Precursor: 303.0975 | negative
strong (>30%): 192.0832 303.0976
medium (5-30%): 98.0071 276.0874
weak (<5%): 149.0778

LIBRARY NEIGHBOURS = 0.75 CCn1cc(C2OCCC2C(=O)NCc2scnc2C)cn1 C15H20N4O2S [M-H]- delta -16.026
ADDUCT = [M-H]-
NEUTRAL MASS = 304.1046
FORMULA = C16H17FN2OS
FRAGMENTS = 276.0874 C15H15FNOS-; 192.0832 C11H11FNO-; 98.0071 C4H4NS-
GROUPS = amide; benzene ring; thiazole; aryl fluoride
NAME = 3-(4-fluorophenyl)-N-[(4-methyl-1,3-thiazol-5-yl)methyl]cyclobutane-1-carboxamide
SMILES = C1C(C(=O)NCc2scnc2C)CC1c1ccc(F)cc1
INSTRUMENT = Bruker timsTOF Pro 2
COLLISION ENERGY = 20 eV
CCS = 177.3
